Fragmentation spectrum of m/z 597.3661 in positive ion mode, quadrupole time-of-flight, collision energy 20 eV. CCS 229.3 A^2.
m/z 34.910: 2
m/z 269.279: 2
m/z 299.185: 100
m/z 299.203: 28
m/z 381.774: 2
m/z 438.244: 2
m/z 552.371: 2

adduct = [2M+H]+
formula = C17H22N4O
fragments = 299.185 C17H23N4O+
